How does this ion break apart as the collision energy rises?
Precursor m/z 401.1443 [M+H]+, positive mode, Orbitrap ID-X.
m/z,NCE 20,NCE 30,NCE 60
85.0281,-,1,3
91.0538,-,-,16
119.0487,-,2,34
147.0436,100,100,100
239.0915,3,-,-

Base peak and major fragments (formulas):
147.0436 C9H7O2+, 119.0487 C8H7O+, 91.0538 C7H7+
Elemental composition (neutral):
C18H24O10
Compound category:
Lipids and lipid-like molecules / Glycerolipids
Connectivity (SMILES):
O=C(C=Cc1ccc(O)cc1)OCC(O)COC1OC(CO)C(O)C(O)C1O
Name:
Regaloside A
